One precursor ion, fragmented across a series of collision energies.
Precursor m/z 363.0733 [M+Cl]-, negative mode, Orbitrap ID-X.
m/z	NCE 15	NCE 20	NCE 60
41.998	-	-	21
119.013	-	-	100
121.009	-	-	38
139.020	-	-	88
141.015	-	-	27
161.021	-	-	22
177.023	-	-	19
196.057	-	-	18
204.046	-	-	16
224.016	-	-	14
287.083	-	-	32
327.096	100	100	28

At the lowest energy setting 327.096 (C15H14F3N2O3-) is the base peak; at the highest, 119.013 (C7H3O2-) is.
For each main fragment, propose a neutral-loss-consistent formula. 327.096 C15H14F3N2O3-, 287.083 C15H12FN2O3-, 121.009 C7H2FO-, 119.013 C7H3O2-, 41.998 CNO-
Which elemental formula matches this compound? C15H15F3N2O3
What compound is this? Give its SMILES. O=C(c1cc(O)ccc1C(F)(F)F)N1CCN(C2CC2)C(=O)C1
